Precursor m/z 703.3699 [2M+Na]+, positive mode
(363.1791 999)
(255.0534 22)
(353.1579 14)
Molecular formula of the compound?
C19H24N4O2
Any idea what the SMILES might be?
Cc1ccc(C=CCC(=O)NCC2CC(c3nnc[nH]3)CC2O)cc1
Annotated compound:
N-{[(1S,2S,4R)-2-hydroxy-4-(4H-1,2,4-triazol-3-yl)cyclopentyl]methyl}-4-(4-methylphenyl)but-3-enamide
Which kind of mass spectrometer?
Bruker timsTOF Pro 2
CE:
60 eV
Collision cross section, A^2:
265.3
